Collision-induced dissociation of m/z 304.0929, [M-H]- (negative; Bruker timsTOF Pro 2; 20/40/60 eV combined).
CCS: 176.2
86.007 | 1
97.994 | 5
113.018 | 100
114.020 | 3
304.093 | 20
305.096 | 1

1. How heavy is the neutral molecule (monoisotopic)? 305.0998
2. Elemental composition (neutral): C15H16FN3OS
3. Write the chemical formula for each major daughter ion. 113.018 C4H5N2S-; 97.994 C3H2N2S-
4. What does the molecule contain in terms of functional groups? urea; benzene ring; thiazole; aryl fluoride
5. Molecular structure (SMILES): N(C(=O)NC1CCCc2cc(F)ccc21)c1ncc(C)s1
